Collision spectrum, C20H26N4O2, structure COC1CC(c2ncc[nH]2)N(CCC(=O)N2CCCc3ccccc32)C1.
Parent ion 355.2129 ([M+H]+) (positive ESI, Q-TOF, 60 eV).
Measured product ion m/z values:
big peaks (above 30% of base peak):
80.049 [C5H6N+] / 132.045 [C8H6NO+] / 132.081 [C9H10N+] / 142.066 [C10H8N+] / 160.076 [C10H10NO+] / 188.107 [C12H14NO+]
mid-size peaks (5-30%):
106.066 [C7H8N+] / 134.097 [C9H12N+]
